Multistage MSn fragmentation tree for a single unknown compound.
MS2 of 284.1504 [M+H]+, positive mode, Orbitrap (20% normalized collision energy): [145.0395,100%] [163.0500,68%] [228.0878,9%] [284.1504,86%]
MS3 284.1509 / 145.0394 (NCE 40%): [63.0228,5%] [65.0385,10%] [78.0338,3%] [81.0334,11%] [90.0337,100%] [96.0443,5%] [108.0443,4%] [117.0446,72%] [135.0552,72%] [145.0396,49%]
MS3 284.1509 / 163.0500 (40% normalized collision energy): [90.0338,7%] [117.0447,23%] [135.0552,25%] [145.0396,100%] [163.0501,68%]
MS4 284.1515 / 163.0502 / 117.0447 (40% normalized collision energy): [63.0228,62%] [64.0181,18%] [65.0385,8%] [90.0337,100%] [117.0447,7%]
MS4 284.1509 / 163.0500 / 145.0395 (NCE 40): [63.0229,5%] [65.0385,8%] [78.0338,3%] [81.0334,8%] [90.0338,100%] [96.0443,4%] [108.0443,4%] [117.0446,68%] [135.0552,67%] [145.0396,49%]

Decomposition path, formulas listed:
C15H18N5O+, minus C7H13N3 gives C8H5N2O+
Formula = C15H17N5O
Smiles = CC(C)Cn1cc(NC(=O)c2ncn3ccccc23)cn1
